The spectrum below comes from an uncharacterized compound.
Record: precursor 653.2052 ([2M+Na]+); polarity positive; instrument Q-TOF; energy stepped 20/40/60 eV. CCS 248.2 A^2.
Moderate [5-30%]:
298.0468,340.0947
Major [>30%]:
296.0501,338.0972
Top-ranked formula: C13H21N3O2S2. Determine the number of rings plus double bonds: 5. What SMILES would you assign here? CC(C)Oc1nnc(SCC(=O)N2CCCCCC2)s1.
